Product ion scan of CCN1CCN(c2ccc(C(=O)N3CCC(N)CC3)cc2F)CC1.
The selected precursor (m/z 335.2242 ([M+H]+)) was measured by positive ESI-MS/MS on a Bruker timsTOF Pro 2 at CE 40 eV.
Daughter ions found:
large: 164.0512 [C9H7FNO+] / 235.1250 [C13H16FN2O+] / 264.1515 [C14H19FN3O+] / 335.2259 [C18H28FN4O+]
medium: 84.0809 [C5H10N+] / 99.0555 [C4H7N2O+] / 99.0920 [C5H11N2+] / 207.0933 [C11H12FN2O+] / 233.1087 [C13H14FN2O+] / 276.1521 [C15H19FN3O+] / 304.1701 [C16H21FN4O+] / 333.2098
CCS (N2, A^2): 194.9
